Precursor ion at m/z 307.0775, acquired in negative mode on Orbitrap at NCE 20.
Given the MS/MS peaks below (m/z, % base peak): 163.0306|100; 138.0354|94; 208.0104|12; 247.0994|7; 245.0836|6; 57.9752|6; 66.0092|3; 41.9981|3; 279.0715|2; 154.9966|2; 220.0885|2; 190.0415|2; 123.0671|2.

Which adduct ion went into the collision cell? [M-H]-
Best-fit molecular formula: C12H13FN6OS
Assigned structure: CCCn1nnc(NC(=S)NC(=O)c2ccc(F)cc2)n1
Chemical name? 4-fluoro-N-[(2-propyl-2H-tetrazol-5-yl)carbamothioyl]benzamide
